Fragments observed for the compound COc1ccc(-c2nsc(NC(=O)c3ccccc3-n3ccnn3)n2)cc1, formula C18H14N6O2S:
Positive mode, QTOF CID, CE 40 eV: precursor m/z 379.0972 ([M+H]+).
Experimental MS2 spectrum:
low abundance (up to 5%): 130.0293	234.0334	130.0416	186.0665	185.0585	89.0395	119.0374
less abundant (5 to 30%): 134.0609	102.0345	191.0282	160.0638	166.0332	129.0457	132.0451	133.0527	159.0560	208.0551
abundant (over 30%): 143.0612	144.0487	116.0502
CCS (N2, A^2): 188.0
